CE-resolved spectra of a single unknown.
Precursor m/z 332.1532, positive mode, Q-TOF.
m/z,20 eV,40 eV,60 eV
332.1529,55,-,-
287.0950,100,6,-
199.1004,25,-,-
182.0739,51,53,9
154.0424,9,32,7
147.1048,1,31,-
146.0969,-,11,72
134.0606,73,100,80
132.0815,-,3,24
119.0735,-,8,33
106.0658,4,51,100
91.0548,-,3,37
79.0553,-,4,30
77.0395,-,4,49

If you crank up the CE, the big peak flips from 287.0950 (C16H16ClN2O+) to 106.0658 (C7H8N+).
1. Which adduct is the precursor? [M+H]+
2. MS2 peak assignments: 287.0950 C16H16ClN2O+; 199.1004 C10H16ClN2+; 182.0739 C10H13ClN+; 154.0424 C8H9ClN+; 147.1048 C10H13N+; 146.0969 C10H12N+; 134.0606 C8H8NO+; 132.0815 C9H10N+
3. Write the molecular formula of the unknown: C18H22ClN3O
4. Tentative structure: Cc1ccc(CC(=O)NC(CN(C)C)c2ccc(Cl)cc2)cn1
